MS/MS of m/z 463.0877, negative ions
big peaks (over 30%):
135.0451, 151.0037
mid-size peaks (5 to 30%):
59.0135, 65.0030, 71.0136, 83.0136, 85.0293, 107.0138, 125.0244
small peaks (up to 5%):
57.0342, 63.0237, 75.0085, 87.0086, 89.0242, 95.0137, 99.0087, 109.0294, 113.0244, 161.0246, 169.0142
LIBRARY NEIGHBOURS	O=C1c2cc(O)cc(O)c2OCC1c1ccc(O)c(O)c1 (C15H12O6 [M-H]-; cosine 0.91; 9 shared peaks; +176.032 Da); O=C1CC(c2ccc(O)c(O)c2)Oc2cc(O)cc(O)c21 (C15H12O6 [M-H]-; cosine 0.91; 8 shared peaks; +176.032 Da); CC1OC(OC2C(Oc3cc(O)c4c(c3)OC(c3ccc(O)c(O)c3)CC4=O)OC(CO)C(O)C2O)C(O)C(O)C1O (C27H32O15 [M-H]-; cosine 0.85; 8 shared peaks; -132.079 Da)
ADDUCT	[M-H]-
CANDIDATE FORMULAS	C21H20O12 (-1.1 ppm), C16H17N8O7P (-1.7 ppm), C22H20F3N2O2PS (+3.1 ppm), C19H24F3N2O2PS2 (-4.1 ppm); 207 CHNOPSFCl formulas within 5 ppm
FORMULA	C21H20O12
FRAGMENTS	151.0037 C7H3O4-, 135.0451 C8H7O2-, 125.0244 C6H5O3-, 107.0138 C6H3O2-, 85.0293 C4H5O2-, 83.0136 C4H3O2-, 65.0030 C4HO-, 59.0135 C2H3O2-
DIAGNOSTIC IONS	113.0244 = hexuronic-acid or hexose ring fragment, 59.0135 = acetate or sugar cross-ring ion
NP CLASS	Shikimates and Phenylpropanoids; Flavonoids
GROUPS	carboxylic acid, ketone, phenol, alcohol, glycoside, benzene ring
SMILES	O=C1CC(c2ccc(O)c(O)c2)Oc2cc(OC3OC(C(=O)O)C(O)C(O)C3O)cc(O)c21
NAME	Eriodictyol 7-O-glucuronide
MAIN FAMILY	Asteraceae
INSTRUMENT	Orbitrap ID-X
COLLISION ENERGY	NCE 60
